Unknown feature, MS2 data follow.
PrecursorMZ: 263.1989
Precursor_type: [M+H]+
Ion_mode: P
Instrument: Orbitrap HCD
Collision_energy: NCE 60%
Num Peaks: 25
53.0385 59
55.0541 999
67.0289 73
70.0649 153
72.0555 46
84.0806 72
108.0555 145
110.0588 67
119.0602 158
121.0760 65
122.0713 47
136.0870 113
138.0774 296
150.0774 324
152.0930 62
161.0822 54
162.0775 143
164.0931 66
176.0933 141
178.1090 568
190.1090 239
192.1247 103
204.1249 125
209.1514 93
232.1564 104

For [M+H]+ the neutral molecule weighs 263.1989 - 1.0073 = 262.1916.
4 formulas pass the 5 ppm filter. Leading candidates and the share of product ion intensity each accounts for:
C10H23FN6O -0.4 ppm, 33%
C15H25F3 +3.0 ppm, 27%
C12H27ClN4 -3.1 ppm, 29%
C13H22N6 +3.9 ppm, 100%
Top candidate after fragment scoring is C13H22N6 at +3.9 ppm with RDBE 6.
Peak-by-peak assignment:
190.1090 C9H12N5+, loss of C4H11N
178.1090 C8H12N5+, loss of C5H11N
176.0933 C8H10N5+, loss of C5H13N
162.0775 C7H8N5+, loss of C6H15N
150.0774 C6H8N5+, loss of C7H15N
138.0774 C5H8N5+, loss of C8H15N
108.0555 C5H6N3+, loss of C8H17N3
70.0649 C4H8N+, loss of C9H15N5; pyrrolinium (proline/pyrrolidine immonium)
55.0541 C4H7+, loss of C9H16N6
Fragments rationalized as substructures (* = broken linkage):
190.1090 *c1cc(N2CCC(NC)C2)nc(N)n1
70.0649 *NCC1CC1
55.0541 *CC1CC1
The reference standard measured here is Adriforant, C13H22N6, CNC1CCN(c2cc(NCC3CC3)nc(N)n2)C1.
